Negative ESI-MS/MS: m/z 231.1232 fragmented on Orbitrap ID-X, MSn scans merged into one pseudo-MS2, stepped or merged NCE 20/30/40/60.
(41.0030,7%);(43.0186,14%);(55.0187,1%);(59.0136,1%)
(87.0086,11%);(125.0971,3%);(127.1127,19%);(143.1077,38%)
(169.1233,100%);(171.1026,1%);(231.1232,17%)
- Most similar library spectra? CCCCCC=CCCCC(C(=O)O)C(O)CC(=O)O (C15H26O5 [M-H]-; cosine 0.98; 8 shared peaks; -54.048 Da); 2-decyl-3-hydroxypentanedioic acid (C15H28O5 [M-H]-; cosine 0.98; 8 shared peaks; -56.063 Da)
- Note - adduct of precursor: [M-H]-
- What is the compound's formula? C11H20O5
- Major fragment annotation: 169.1233 C10H17O2-; 143.1077 C8H15O2-; 127.1127 C8H15O-
- SMILES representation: CCCCCCC(C(=O)O)C(O)CC(=O)O
